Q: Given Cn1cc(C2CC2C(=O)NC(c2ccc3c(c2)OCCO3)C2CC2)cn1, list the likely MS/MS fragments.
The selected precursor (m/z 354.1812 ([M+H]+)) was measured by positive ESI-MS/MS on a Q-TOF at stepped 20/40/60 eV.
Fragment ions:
strong (>30%): 189.0918 354.1817
medium (5-30%): 115.0551 117.0705 118.0427 121.0760 133.0663 145.0654 149.0606 174.0682
weak (<5%): 77.0396 91.0554 94.0667 105.0705 127.0554 129.0698 131.0504 149.0711 166.0982
